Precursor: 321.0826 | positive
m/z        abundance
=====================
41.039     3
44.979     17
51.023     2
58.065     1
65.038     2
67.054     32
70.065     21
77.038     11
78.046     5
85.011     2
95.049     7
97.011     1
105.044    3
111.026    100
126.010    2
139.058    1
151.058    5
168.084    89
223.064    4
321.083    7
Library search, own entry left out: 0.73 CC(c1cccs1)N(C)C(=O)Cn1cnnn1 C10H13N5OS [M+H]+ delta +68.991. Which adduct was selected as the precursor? [M+H]+. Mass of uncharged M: 320.0750. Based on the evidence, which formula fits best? C16H17ClN2OS. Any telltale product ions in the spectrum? 77.038 = phenyl. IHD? 9. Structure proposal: c1ccsc1CCN(C(=O)Nc1ccccc1Cl)C1CC1. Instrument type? Orbitrap ID-X, MSn scans merged into one pseudo-MS2. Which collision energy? stepped or merged NCE 15/20/40/60.
